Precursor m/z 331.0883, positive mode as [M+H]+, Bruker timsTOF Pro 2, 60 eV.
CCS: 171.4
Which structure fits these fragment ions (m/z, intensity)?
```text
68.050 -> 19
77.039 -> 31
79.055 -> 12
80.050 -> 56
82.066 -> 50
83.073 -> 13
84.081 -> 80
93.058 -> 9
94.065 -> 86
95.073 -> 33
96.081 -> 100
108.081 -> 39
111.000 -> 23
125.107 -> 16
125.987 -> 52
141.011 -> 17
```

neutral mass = 330.0805
formula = C14H19ClN2O3S
precursor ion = C14H20ClN2O3S+
fragments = 125.987 C6H3ClO+; 96.081 C6H10N+; 94.065 C6H8N+; 84.081 C5H10N+; 80.050 C5H6N+
diagnostic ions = 84.081 = tetrahydropyridinium (piperidine type); 77.039 = phenyl
groups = methoxy, secondary amine, sulfonamide, benzene ring, piperidine, pyrrolidine, aryl chloride
smiles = COc1ccc(Cl)c(S(=O)(=O)N2CCCC3CNCC32)c1
name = (4aS,7aS)-1-(2-chloro-5-methoxybenzenesulfonyl)-octahydro-1H-pyrrolo[3,4-b]pyridine
